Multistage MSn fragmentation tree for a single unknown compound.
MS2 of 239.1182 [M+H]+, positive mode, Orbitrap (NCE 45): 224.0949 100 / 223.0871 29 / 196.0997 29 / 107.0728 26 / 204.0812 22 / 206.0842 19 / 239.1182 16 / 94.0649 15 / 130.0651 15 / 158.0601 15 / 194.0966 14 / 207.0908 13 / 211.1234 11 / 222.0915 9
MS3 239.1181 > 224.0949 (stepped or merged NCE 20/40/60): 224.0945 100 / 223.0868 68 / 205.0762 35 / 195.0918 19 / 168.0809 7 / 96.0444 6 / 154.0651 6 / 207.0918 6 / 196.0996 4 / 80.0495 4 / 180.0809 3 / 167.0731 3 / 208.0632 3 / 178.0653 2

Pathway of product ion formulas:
C15H15N2O+ -(CH3)-> C14H12N2O+
Q: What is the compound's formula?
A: C15H14N2O
Q: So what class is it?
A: Indoles and derivatives / Indolines
Q: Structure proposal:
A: Cc1cc(C)c(C=C2C(=O)Nc3ccccc32)[nH]1
Q: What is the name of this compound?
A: Semaxanib
